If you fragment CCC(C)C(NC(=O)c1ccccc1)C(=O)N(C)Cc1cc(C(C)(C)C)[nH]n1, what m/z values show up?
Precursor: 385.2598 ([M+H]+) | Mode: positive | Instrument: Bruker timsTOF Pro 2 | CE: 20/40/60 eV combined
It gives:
MZ 77.0392 | RelativeIntensity 6
MZ 105.0340 | RelativeIntensity 34
MZ 122.0842 | RelativeIntensity 8
MZ 137.1079 | RelativeIntensity 100
MZ 168.1502 | RelativeIntensity 89
MZ 190.1232 | RelativeIntensity 13
MZ 218.1181 | RelativeIntensity 4
Collision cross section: 202.4
